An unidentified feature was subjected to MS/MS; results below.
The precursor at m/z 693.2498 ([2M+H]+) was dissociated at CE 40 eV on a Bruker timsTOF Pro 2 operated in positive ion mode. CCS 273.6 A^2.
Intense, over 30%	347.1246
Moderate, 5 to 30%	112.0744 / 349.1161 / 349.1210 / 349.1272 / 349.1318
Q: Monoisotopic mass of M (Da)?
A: 346.1197
Q: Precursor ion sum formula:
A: C34H39Cl2N8O4+
Q: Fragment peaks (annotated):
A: 112.0744 C6H10NO+
Q: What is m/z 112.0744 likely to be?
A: C6H10NO+
Q: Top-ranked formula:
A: C17H19ClN4O2
Q: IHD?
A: 10
Q: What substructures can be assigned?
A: amide, lactam, benzene ring, pyrazole, aryl chloride
Q: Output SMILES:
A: Cc1c(NC(=O)C2CCCC(=O)N2C)cnn1-c1ccc(Cl)cc1
